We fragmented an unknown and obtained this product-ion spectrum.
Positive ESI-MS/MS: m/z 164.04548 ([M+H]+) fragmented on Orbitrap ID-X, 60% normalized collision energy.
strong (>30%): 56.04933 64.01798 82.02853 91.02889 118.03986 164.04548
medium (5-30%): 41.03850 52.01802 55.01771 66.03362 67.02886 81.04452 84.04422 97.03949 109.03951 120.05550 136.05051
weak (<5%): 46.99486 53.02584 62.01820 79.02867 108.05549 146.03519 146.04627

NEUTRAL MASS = 163.0382
PRECURSOR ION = C7H6N3O2+
FRAGMENTS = 136.05051 C6H6N3O+, 120.05550 C6H6N3+, 118.03986 C6H4N3+
NEUTRAL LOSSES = CO (carbon monoxide) to 136.05051; CO2 (carbon dioxide) to 120.05550; CH2O2 (formic acid (or H2O + CO)) to 118.03986
FORMULA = C7H5N3O2
RDBE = 7
GROUPS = carboxylic acid, imidazole, pyrimidine
SMILES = O=C(O)c1cn2cccnc2n1
